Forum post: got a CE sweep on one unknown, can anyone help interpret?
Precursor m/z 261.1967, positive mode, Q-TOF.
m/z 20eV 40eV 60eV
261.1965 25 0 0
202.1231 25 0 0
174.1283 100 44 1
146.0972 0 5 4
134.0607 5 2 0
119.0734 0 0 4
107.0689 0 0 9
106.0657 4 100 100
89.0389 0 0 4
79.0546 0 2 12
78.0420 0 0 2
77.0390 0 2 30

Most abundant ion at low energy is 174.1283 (C12H16N+); at high energy it is 106.0657 (C7H8N+).
Ion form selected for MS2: [M+H]+. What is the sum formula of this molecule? C16H24N2O. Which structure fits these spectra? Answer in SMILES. CC(C)NC(=O)Cc1ccc(NCC2CCC2)cc1.
